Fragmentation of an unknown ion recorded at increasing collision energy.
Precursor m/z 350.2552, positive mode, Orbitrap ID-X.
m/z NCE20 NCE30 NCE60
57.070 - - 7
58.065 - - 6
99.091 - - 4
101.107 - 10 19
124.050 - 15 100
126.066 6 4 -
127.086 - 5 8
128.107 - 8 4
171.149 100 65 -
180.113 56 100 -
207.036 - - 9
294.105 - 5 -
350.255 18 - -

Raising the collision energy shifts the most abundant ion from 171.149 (C9H19N2O+) to 124.050 (C5H6N3O+).
What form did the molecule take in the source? [M+H]+. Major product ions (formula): 180.113 C9H14N3O+; 171.149 C9H19N2O+; 124.050 C5H6N3O+; 101.107 C5H13N2+. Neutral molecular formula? C18H31N5O2. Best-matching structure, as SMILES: CCC(C)n1nc(NC(=O)N2CCCN(C(=O)C(C)C)CC2)cc1C.
